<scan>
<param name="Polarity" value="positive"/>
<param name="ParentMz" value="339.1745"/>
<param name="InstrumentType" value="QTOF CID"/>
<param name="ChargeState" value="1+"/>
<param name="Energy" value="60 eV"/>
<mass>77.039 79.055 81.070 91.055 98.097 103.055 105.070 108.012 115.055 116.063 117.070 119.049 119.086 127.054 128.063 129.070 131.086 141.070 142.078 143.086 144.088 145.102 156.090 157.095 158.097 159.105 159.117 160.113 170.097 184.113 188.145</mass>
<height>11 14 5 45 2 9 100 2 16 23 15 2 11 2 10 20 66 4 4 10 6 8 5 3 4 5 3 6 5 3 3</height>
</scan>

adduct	[M+H]+
candidate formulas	C15H20F2N6O (+1.6 ppm), C17H26N2O3S (+2.4 ppm), C19H27ClO3 (+7.0 ppm); 43 CHNOPSFCl formulas within 10 ppm
formula	C17H26N2O3S
smiles	CCC1C(c2ccc(C)cc2)CCN1C(=O)CS(=O)(=O)N(C)C
